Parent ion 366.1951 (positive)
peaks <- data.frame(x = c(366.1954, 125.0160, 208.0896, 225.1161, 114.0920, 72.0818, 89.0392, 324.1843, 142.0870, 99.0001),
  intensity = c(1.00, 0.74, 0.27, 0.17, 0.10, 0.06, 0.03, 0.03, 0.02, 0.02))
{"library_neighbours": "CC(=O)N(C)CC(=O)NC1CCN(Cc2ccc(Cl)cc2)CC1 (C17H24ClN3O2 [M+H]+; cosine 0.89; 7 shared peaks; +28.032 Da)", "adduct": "[M+H]+", "formula": "C19H28ClN3O2", "fragments": "225.1161 C12H18ClN2+; 208.0896 C12H15ClN+; 125.0160 C7H6Cl+", "rdbe": "7", "smiles": "CC(=O)NC(C(=O)NC1CCN(Cc2ccc(Cl)cc2)CC1)C(C)C", "instrument": "Bruker timsTOF Pro 2", "collision_energy": "20/40/60 eV combined", "ccs": "186.4"}
